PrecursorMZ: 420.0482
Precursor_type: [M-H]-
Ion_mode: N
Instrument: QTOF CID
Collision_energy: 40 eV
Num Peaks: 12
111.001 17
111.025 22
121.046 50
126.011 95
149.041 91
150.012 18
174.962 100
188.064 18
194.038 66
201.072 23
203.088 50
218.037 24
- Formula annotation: C20H17ClFNO4S
- 2D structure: Cc1c(CNC(=O)C2(S(=O)(=O)c3ccc(Cl)cc3)CC2)oc2ccc(F)cc12
